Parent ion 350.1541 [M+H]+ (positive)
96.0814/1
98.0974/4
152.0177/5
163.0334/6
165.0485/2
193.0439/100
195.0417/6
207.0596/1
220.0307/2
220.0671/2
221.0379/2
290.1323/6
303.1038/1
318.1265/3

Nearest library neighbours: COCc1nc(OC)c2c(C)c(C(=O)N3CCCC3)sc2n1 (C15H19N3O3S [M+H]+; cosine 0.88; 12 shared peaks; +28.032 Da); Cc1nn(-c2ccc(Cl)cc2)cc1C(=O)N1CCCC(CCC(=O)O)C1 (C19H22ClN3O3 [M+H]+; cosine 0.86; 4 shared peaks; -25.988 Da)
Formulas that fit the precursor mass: C13H26ClF2NO5 (+0.2 ppm), C17H23N3O3S (+2.3 ppm), C14H21F6NO2 (-2.4 ppm), C12H24ClN7OS (+4.8 ppm), C11H26Cl2FN5O2 (+5.9 ppm); 60 CHNOPSFCl formulas within 10 ppm
What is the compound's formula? C17H23N3O3S
What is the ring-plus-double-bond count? 8
Canonical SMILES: COCc1nc(OC)c2c(C)c(C(=O)N3CCCCCC3)sc2n1
Instrument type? Bruker timsTOF Pro 2
Collision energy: 40 eV
CCS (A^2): 186.7
